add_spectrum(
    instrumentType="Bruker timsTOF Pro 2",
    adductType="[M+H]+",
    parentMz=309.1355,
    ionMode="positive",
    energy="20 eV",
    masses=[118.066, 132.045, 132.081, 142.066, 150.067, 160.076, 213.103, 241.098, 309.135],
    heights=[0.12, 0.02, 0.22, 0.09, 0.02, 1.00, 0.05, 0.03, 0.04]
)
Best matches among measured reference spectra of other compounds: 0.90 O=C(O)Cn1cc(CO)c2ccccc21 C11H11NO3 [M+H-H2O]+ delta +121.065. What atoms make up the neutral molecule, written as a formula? C17H16N4O2. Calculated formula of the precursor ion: C17H17N4O2+. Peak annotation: 160.076 C10H10NO+, 132.081 C9H10N+, 118.066 C8H8N+. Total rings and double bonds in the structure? 12. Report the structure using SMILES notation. CC1Cc2ccccc2N1C(=O)c1cc(Cn2cccn2)on1. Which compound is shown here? 2-methyl-1-{5-[(1H-pyrazol-1-yl)methyl]-1,2-oxazole-3-carbonyl}-2,3-dihydro-1H-indole.
